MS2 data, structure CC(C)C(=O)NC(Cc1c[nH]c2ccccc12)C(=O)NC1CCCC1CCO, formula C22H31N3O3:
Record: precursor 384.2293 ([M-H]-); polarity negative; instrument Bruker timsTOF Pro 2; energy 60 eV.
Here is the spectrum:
```
73.041 Th, 100
86.062 Th, 7
98.060 Th, 2
100.077 Th, 17
116.051 Th, 3
124.063 Th, 3
125.072 Th, 12
126.056 Th, 19
126.092 Th, 22
142.066 Th, 39
143.083 Th, 44
155.119 Th, 81
167.119 Th, 60
183.114 Th, 85
185.130 Th, 78
253.157 Th, 5
```
Ion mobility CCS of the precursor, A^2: 196.5
